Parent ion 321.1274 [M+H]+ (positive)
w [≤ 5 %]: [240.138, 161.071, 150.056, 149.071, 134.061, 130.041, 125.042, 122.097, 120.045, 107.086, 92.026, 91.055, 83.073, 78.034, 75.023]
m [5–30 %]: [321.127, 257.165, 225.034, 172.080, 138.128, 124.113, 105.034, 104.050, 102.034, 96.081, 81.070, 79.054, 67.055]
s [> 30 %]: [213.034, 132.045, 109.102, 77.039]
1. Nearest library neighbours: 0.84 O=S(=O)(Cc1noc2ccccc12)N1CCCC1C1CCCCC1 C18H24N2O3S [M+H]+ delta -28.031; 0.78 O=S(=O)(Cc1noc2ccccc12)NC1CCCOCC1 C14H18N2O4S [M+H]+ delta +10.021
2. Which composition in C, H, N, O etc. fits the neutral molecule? C16H20N2O3S
3. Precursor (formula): C16H21N2O3S+
4. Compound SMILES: O=S(=O)(Cc1noc2ccccc12)N1CCCC1C1CCC1
5. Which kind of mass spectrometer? Bruker timsTOF Pro 2
6. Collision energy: stepped 20/40/60 eV
7. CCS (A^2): 169.1
